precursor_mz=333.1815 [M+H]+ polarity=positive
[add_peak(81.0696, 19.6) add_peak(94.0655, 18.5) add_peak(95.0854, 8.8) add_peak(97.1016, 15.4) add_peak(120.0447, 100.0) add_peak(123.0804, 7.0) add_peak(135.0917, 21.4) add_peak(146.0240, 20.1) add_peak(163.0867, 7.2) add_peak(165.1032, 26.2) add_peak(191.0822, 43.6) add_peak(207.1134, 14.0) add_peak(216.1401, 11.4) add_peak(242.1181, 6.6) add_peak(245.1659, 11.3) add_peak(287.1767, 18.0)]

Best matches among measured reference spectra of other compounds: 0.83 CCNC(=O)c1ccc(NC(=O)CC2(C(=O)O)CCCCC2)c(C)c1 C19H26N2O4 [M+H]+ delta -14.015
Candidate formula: C18H24N2O4
Determine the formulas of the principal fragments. 287.1767 C17H23N2O2+, 191.0822 C10H11N2O2+, 165.1032 C9H13N2O+, 146.0240 C8H4NO2+, 135.0917 C8H11N2+, 120.0447 C7H6NO+, 94.0655 C6H8N+, 81.0696 C6H9+
Q: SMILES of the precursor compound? CCNC(=O)c1ccc(NC(=O)CC2(C(=O)O)CCCCC2)cc1
Compound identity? 1-({[4-(ethylcarbamoyl)phenyl]carbamoyl}methyl)cyclohexane-1-carboxylic acid
MS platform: Bruker timsTOF Pro 2
Collision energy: 40 eV
Collision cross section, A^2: 188.4
